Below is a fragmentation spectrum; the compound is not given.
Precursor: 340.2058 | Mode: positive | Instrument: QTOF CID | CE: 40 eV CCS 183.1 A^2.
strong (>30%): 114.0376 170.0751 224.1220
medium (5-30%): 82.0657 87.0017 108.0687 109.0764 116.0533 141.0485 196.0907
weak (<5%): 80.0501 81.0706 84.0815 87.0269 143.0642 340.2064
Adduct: [M+H]+. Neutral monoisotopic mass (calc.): 339.1980. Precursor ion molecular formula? C17H30N3O2S+. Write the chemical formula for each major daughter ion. 224.1220 C11H18N3S+, 170.0751 C7H12N3S+, 141.0485 C6H9N2S+. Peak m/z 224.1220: C11H18N3S+. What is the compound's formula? C17H29N3O2S. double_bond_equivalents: 5. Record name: 1-[3-(2-methylpropyl)-1,2,4-thiadiazol-5-yl]-4-[(oxan-2-yl)methoxy]piperidine. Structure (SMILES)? CC(C)Cc1nsc(N2CCC(OCC3CCCCO3)CC2)n1.
